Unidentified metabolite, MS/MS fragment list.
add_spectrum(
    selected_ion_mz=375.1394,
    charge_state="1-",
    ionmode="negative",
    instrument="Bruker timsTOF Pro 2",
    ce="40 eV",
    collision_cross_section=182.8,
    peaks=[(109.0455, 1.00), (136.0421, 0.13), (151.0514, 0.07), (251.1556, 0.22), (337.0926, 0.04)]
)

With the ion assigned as [M+HCOO]-, the free molecule has mass 375.1394 - 44.9982 = 330.1412.
58 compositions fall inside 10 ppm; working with C15H23FN2O3S (-0.4 ppm; RDBE 5).
Main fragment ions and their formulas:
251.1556 C14H20FN2O-, loss of C2H4O4S
109.0455 C7H6F-, loss of C9H18N2O5S
Assign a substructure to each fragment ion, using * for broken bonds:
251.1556 *N(CCCNC(=O)Cc1ccc(F)cc1)C(C)C
109.0455 *Cc1ccc(F)cc1
Identification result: 2-(4-fluorophenyl)-N-{3-[N-(propan-2-yl)methanesulfonamido]propyl}acetamide (C15H23FN2O3S) with SMILES CC(C)N(CCCNC(=O)Cc1ccc(F)cc1)S(C)(=O)=O.
